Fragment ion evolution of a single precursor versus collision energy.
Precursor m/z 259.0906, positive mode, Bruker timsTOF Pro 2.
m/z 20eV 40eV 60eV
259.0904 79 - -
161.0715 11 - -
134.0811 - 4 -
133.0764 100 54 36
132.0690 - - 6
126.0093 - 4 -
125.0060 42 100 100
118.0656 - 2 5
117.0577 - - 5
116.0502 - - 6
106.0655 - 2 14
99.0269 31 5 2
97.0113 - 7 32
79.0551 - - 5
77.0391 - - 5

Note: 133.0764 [C8H9N2+] is the top peak at low CE, replaced by 125.0060 [C6H5OS+] once the energy is high.
Precursor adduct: [M+H]+
Top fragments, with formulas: 161.0715 C9H9N2O+; 133.0764 C8H9N2+; 125.0060 C6H5OS+; 106.0655 C7H8N+; 99.0269 C5H7S+; 97.0113 C5H5S+
Provide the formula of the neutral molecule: C14H14N2OS
Compound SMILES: Cc1ccc(C(=O)Nc2ccc3c(c2)CCN3)s1
So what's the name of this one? N-(2,3-dihydro-1H-indol-5-yl)-5-methylthiophene-2-carboxamide
